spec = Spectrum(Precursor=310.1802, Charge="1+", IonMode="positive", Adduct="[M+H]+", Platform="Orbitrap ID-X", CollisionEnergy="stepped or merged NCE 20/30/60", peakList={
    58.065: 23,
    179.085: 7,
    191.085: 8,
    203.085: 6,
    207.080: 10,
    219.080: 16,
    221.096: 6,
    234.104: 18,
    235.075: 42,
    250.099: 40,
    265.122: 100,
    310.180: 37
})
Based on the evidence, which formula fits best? C20H23NO2
Note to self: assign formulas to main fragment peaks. 265.122 C18H17O2+, 250.099 C17H14O2+, 235.075 C16H11O2+, 234.104 C17H14O+, 219.080 C16H11O+, 207.080 C15H11O+, 191.085 C15H11+, 58.065 C3H8N+
What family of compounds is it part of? 6,6a-secoaporphines
Pathway/superclass/class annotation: Alkaloids / Tyrosine alkaloids / Aporphine alkaloids
Identify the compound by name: Atherosperminine
SMILES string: c1ccc2ccc3c(CCN(C)C)cc(OC)c(OC)c3c2c1
